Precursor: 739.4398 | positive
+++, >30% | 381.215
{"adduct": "[2M+Na]+", "formula": "C21H30N2O3", "fragments": "381.215 C21H30N2NaO3+", "instrument": "Bruker timsTOF Pro 2", "collision_energy": "60 eV", "ccs": "270.0"}
